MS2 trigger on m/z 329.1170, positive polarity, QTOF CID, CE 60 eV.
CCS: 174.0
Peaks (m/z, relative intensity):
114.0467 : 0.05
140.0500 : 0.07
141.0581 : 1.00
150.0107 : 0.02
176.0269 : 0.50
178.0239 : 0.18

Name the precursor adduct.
[M+H]+
Neutral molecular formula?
C17H17ClN4O
Structural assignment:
OC1CC(NCc2ccc(Cl)c3cccnc23)C1n1cccn1
